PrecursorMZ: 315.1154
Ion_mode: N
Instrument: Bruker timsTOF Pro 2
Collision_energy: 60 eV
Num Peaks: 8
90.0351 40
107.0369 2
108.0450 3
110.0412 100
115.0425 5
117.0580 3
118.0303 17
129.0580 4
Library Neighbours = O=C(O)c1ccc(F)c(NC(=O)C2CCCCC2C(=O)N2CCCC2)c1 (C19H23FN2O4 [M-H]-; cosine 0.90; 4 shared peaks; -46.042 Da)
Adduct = [M-H]-
Candidate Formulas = C8H19F2N6O3P (+0.8 ppm), C17H17FN2O3 (+1.1 ppm), C8H22FN6O2PS (-6.3 ppm); 52 CHNOPSFCl formulas within 10 ppm
Formula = C17H17FN2O3
Fragments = 118.0303 C7H4NO-, 110.0412 C6H5FN-, 90.0351 C6H4N-
Groups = ester, amide, methoxy, aniline nitrogen, benzene ring, aryl fluoride
Smiles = COC(=O)c1ccc(C)c(NCC(=O)Nc2ccccc2F)c1
